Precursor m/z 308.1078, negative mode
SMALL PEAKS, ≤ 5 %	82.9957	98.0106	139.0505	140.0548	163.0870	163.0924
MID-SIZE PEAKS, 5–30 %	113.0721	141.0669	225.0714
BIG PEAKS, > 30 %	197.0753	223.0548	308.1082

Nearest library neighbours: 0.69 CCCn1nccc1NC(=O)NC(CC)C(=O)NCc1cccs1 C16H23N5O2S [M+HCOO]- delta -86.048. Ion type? [M-H]-. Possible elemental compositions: C14H16F5NO (-0.4 ppm), C14H19N3O3S (+1.2 ppm), C13H21ClFNO4 (+2.5 ppm), C13H24ClNO3S (-4.7 ppm); 39 CHNOPSFCl formulas within 10 ppm. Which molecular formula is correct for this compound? C14H19N3O3S. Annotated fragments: 223.0548 C10H11N2O2S-; 197.0753 C9H13N2OS-; 141.0669 C6H9N2O2-. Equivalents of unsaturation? 7. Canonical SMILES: N(CC(=O)NC(CC)c1cccs1)C(=O)C(=O)NCC=C. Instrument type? Bruker timsTOF Pro 2. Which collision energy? 20 eV. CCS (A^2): 177.4.
